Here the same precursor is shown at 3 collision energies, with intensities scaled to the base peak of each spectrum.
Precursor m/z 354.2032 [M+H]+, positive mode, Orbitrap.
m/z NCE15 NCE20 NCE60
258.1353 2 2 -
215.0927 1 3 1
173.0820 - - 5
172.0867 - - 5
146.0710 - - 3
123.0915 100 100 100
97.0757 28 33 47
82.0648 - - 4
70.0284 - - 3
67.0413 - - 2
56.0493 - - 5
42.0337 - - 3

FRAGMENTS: 123.0915 C7H11N2+, 97.0757 C5H9N2+
FORMULA: C18H23N7O
SMILES: c1(C)c(C(C)NC(=O)N2CCN(c3ccc(C#N)cn3)CC2)cnn1C
NAME: 4-(5-cyanopyridin-2-yl)-N-[1-(1,5-dimethyl-1H-pyrazol-4-yl)ethyl]piperazine-1-carboxamide
